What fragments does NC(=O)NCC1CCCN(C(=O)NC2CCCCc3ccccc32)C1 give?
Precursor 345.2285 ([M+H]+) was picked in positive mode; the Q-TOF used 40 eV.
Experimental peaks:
[91.055 6]  [98.097 10]  [115.123 6]  [117.070 17]  [141.103 80]  [145.102 100]  [167.082 45]  [184.109 48]
